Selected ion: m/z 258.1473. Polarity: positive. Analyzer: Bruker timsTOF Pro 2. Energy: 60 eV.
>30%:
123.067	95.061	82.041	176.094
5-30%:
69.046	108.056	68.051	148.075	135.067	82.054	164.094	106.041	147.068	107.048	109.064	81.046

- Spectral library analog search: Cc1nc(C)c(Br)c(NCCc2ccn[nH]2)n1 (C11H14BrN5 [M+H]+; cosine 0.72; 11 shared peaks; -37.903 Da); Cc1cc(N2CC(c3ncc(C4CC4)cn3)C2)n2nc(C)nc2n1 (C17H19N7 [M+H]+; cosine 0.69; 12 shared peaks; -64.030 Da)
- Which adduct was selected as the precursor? [M+H]+
- Possible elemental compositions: C12H15N7 (+4.4 ppm), C6H17F2N7O2 (-4.5 ppm), C16H19NO2 (-6.0 ppm); 13 CHNOPSFCl formulas within 10 ppm
- Suggest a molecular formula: C12H15N7
- Precursor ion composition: C12H16N7+
- Structural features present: pyrazole; pyrimidine
- Give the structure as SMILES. Cc1cc(NCCc2cc[nH]n2)n2nc(C)nc2n1
- Compound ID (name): 2,5-dimethyl-N-[2-(1H-pyrazol-3-yl)ethyl]-[1,2,4]triazolo[1,5-a]pyrimidin-7-amine
